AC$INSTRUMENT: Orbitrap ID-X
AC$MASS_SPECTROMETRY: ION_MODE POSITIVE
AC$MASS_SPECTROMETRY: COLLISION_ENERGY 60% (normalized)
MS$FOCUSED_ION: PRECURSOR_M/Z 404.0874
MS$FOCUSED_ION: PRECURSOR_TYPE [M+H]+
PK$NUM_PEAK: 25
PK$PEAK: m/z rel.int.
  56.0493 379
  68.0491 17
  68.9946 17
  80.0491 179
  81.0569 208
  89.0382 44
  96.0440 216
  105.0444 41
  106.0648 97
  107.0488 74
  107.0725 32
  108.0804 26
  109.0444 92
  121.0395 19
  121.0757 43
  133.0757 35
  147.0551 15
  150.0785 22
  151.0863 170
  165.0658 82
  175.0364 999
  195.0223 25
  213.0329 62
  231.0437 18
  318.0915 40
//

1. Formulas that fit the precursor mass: C14H27ClNO4PS2 (-1.6 ppm), C19H13ClF3N5 (-2.6 ppm), C16H16F3N3O4S (-3.1 ppm); 95 CHNOPSFCl formulas within 5 ppm
2. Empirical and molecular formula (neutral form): C16H16F3N3O4S
3. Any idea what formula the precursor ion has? C16H17F3N3O4S+
4. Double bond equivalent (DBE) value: 9
5. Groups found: lactam; sulfonamide; benzene ring; trifluoromethyl
6. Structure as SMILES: O=C1NCCCn2cc(S(=O)(=O)NCc3ccc(OC(F)(F)F)cc3)cc21
7. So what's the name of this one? 1-OXO-N-{[4-(TRIFLUOROMETHOXY)PHENYL]METHYL}-1H,2H,3H,4H,5H-PYRROLO[1,2-A][1,4]DIAZEPINE-8-SULFONAMIDE
